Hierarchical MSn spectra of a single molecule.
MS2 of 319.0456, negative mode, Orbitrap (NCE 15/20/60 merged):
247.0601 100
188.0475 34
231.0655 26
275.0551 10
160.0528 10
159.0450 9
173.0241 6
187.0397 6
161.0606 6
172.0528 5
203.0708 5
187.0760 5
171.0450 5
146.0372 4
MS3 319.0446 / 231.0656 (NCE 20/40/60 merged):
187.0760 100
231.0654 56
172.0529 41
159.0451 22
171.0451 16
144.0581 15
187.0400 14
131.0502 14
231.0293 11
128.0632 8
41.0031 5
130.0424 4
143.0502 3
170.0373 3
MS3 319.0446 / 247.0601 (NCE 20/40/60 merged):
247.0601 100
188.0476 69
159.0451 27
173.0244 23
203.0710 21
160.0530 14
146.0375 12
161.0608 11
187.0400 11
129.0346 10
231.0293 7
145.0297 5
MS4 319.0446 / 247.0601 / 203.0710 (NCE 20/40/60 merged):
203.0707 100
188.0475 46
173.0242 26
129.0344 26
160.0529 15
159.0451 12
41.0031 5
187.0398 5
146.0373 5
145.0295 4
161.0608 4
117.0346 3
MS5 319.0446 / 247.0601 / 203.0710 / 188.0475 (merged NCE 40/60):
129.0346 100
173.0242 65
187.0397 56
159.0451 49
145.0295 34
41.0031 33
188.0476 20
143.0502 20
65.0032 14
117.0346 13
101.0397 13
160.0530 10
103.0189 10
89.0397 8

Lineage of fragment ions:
C15H11O8-, minus C2O4 gives C13H11O4-
C15H11O8-, minus C2O3 gives C13H11O5-, minus CO2 gives C12H11O3-, minus CH3 gives C11H8O3-
Adduct	[M-H]-
Formula	C15H12O8
Class	Benzenoids > Benzene and substituted derivatives > Benzoic acids and derivatives
Smiles	COc1cc(O)c(C(=O)O)c(-c2c(C)cc(C(=O)O)oc2=O)c1
Name	alternarian acid
